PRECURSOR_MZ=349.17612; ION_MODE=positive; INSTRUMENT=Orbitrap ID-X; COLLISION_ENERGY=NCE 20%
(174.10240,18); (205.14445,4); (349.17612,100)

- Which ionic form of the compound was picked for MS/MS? [M+H]+
- Formula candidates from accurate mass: C18H30ClFOS (-0.4 ppm), C11H24N8O3S (-1.0 ppm), C11H21F5N6O (-2.5 ppm), C19H20N6O (-2.9 ppm), C16H29FN2OS2 (-4.9 ppm); 29 CHNOPSFCl formulas within 5 ppm
- Which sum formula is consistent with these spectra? C19H20N6O
- Propose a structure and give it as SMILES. CN(C(=O)c1n[nH]c2ccccc12)C1CN(c2cc3c(nn2)CCC3)C1
